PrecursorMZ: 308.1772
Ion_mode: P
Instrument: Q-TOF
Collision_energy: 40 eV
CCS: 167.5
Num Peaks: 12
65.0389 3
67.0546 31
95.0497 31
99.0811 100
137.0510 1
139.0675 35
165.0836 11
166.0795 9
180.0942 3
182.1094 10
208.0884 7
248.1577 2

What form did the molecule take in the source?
[M+H]+
Which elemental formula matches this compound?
C16H22FN3O2
Output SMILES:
COC1(C(=O)N2CCN(c3ccc(F)cn3)CC2)CCCC1
What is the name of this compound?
1-(5-fluoropyridin-2-yl)-4-(1-methoxycyclopentanecarbonyl)piperazine
